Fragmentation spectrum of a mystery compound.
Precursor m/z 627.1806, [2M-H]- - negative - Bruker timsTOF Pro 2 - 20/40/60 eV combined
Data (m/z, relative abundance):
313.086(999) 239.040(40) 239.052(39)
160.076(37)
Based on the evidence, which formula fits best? C13H18N2O5S
Output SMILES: O=C1CCCN1c1ccc(S(=O)(=O)NC(CO)CO)cc1
